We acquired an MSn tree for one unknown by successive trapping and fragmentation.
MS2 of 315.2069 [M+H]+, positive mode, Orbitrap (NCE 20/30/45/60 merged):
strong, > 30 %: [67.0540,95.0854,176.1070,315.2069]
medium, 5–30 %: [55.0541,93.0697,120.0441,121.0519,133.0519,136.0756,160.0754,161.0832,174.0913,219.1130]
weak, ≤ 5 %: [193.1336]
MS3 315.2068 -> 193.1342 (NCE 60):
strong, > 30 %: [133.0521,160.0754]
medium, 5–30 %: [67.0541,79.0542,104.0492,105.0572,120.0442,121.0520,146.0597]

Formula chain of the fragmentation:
C19H27N2O2+ -(C8H10O)-> C11H17N2O+
Q: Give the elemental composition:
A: C19H26N2O2
Q: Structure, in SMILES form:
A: O(C)c1ccccc1N1CCC(NC(=O)C(C2CC2)C2CC2)C1
